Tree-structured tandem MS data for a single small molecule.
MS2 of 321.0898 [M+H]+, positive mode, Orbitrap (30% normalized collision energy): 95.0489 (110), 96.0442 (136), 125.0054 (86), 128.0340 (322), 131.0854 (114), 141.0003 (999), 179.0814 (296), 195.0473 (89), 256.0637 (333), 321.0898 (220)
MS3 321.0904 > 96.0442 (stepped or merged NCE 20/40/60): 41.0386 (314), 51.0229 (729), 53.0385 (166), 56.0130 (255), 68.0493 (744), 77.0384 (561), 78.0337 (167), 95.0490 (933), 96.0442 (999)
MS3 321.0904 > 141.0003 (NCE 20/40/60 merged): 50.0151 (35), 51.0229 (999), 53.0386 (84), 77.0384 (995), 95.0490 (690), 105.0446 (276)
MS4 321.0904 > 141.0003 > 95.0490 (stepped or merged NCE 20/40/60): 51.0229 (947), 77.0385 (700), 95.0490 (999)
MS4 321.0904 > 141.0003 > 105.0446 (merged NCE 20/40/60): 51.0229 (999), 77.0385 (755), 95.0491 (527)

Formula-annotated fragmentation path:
C15H17N2O4S+ -(C10H11NO3S)-> C5H6NO+
C15H17N2O4S+ -(C9H12N2O2)-> C6H5O2S+
- What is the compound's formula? C15H16N2O4S
- Molecular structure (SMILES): Cc1cc(C(=O)N2CCC(S(=O)(=O)c3ccccc3)C2)no1
